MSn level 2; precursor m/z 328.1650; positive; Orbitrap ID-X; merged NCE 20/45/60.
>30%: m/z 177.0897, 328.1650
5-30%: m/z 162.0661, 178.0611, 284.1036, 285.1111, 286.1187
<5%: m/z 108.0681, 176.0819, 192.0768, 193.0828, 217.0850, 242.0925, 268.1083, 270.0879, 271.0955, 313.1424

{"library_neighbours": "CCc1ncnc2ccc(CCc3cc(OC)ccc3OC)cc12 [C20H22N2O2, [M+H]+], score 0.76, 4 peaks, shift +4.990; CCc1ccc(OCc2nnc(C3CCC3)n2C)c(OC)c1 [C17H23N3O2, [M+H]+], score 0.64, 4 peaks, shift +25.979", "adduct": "[M+H]+", "neutral_mass": "327.1583", "formula": "C18H21N3O3", "groups": "aniline nitrogen, benzene ring, imidazole", "smiles": "CCCOc1cccc(Oc2cc3c(cc2N)n(C)c(=O)n3C)c1"}
